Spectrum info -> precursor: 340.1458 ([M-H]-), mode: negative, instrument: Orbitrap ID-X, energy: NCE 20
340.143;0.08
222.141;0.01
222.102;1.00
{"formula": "C22H19N3O", "precursor_ion": "C22H18N3O-", "smiles": "O=C(Cc1ccccc1)NC(c1ccccc1)c1nc2ccccc2[nH]1"}
